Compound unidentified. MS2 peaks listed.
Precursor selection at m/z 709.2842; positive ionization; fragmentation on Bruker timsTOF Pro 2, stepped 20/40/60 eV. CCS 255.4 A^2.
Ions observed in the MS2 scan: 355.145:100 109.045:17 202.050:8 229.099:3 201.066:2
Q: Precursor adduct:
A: [2M+H]+
Q: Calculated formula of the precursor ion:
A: C40H39F2N4O6+
Q: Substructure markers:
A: 109.045 = fluorobenzyl
Q: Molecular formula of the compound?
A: C20H19FN2O3
Q: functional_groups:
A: amide; imide; benzene ring; aryl fluoride
Q: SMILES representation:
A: CCN(Cc1ccccc1F)C(=O)c1cccc(N2C(=O)CCC2=O)c1
